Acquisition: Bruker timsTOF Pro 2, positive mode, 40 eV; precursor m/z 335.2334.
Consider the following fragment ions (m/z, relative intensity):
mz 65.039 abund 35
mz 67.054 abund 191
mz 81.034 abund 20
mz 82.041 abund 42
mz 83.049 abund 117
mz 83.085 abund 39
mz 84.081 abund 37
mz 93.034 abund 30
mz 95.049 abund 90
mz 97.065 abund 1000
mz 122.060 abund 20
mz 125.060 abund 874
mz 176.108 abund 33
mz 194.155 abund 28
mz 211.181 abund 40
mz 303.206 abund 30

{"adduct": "[M+H]+", "formula": "C19H30N2O3", "smiles": "COCc1ccc(CN2CCC(NC(=O)C3CCCCC3)CC2)o1"}
